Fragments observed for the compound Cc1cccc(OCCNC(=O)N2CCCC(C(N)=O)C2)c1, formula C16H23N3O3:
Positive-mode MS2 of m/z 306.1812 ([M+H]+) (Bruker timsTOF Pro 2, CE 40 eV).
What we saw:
tall (above 30% of base peak)	181.098 [C9H13N2O2+], 127.087 [C6H11N2O+], 112.076 [C6H10NO+], 84.081 [C5H10N+]
medium (5-30%)	198.124 [C9H16N3O2+], 155.082 [C7H11N2O2+], 153.102 [C8H13N2O+], 129.103 [C6H13N2O+], 110.060 [C6H8NO+], 100.075 [C5H10NO+], 94.065 [C6H8N+], 88.039 [C3H6NO2+]
